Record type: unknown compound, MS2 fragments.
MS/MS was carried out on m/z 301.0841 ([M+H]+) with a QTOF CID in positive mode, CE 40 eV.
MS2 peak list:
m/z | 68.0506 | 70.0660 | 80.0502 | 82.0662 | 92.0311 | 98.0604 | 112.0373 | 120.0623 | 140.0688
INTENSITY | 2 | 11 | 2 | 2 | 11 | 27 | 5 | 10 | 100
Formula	C10H15F3N2O3S
Smiles	CN1CCC(C(=O)N(CC(F)(F)F)C2CC2)S1(=O)=O
